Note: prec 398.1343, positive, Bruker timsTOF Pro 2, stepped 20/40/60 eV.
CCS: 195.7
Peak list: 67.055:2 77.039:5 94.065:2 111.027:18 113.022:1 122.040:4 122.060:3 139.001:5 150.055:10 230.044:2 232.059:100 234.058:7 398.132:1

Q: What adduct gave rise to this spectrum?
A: [M+H]+
Q: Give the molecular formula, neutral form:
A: C21H20FN3O2S
Q: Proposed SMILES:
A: Cc1ccn(CC(=O)NC2CCCc3nc(-c4ccc(F)cc4)sc32)c(=O)c1
